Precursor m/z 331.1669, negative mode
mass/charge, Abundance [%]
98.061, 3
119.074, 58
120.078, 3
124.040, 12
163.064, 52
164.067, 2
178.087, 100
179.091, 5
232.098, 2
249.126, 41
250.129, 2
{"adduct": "[M-H]-", "formula": "C18H24N2O4", "fragments": "178.087 C10H12NO2-; 163.064 C9H9NO2-; 119.074 C8H9N-", "groups": "ester, amide, methoxy, benzene ring", "smiles": "COC(=O)c1cc(NC(=O)C(C)NC(=O)C2CCC2)cc(C)c1C", "instrument": "Bruker timsTOF Pro 2", "collision_energy": "40 eV", "ccs": "193.2"}
